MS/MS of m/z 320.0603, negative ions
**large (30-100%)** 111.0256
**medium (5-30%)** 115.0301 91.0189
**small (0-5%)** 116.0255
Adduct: [M-H]-
Identify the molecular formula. C15H13ClFN3O2
Can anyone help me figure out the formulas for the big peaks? 116.0255 C6H2N3-, 115.0301 C7H3N2-, 111.0256 C6H4FO-, 91.0189 C6H3O-
In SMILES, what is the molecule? N#Cc1cnc(NCC(O)COc2ccc(F)cc2)c(Cl)c1
Instrument: Bruker timsTOF Pro 2
Energy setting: 60 eV
CCS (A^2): 172.5
